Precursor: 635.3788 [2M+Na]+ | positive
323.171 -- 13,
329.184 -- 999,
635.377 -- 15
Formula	C17H26N2O3
Instrument	Bruker timsTOF Pro 2
Collision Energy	20 eV
Ccs	251.3
